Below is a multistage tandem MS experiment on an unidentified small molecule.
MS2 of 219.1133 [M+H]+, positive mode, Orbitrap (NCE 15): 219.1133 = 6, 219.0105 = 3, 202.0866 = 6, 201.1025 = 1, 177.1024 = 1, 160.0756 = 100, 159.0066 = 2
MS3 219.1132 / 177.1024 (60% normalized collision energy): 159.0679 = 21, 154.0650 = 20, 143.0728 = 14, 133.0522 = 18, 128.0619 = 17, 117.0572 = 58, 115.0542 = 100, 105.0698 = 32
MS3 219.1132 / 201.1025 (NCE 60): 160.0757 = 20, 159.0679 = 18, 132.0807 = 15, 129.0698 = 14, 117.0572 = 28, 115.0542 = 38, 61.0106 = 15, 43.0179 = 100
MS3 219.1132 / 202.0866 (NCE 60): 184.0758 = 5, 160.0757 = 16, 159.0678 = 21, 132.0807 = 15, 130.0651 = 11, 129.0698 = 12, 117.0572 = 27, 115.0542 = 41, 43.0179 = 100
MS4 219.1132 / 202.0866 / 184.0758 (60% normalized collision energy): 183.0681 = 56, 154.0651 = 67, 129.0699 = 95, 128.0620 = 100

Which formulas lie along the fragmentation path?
C12H15N2O2+, minus C2H2O gives C10H13N2O+
C12H15N2O2+, minus H2O gives C12H13N2O+
C12H15N2O2+, minus H3N gives C12H12NO2+, minus H2O gives C12H10NO+
FORMULA: C12H14N2O2
NP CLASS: Alkaloids > Tryptophan alkaloids
SMILES: N(CCc1c[nH]c2ccc(O)cc12)C(C)=O
NAME: N-Acetyl-5-hydroxytryptamine
